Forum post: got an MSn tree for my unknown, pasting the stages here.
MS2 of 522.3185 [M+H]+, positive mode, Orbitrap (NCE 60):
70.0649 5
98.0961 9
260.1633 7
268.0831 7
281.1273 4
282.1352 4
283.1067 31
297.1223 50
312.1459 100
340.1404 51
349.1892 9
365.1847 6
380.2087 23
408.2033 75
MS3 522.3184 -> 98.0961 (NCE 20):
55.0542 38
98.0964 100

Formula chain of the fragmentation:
C28H40N7O3+ -(C22H28N6O3)-> C6H12N+
Formula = C28H39N7O3
Class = Organoheterocyclic compounds > Pteridines and derivatives
Smiles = CCC1C(=O)N(C)c2cnc(Nc3ccc(C(=O)NC4CCN(C)CC4)cc3OC)nc2N1C1CCCC1
